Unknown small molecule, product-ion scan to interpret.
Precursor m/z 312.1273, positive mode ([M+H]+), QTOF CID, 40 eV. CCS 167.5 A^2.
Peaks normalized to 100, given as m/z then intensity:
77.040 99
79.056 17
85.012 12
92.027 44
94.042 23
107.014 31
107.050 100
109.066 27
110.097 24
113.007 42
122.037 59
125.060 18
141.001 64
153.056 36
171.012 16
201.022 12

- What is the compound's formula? C15H21NO4S
- Enter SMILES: COc1cccc(OC)c1S(=O)(=O)N1CCC(C2CC2)C1
